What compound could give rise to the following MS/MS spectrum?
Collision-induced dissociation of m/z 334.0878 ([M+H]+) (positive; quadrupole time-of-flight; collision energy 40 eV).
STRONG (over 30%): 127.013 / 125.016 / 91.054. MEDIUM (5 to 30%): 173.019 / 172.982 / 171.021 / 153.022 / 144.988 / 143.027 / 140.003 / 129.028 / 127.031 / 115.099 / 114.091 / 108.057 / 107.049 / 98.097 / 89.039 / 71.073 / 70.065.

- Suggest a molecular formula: C14H20ClNO4S
- SMILES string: COc1cc(C)c(Cl)cc1S(=O)(=O)N1CC(C)OC(C)C1
